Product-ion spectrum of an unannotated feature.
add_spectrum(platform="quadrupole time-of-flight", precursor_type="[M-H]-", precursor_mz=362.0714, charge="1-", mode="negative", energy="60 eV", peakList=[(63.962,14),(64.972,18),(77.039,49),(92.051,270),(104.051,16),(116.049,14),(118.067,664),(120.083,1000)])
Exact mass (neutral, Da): 363.0777. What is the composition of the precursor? C17H16NO6S-. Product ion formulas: 120.083 C8H10N-; 118.067 C8H8N-; 92.051 C6H6N-; 77.039 C6H5-. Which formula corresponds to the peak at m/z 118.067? C8H8N-. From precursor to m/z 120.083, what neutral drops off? C9H6O6S. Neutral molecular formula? C17H17NO6S. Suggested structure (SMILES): c1cccc(N(CC)S(=O)(=O)c2cc3c(c(C(=O)O)c2)OCCO3)c1.
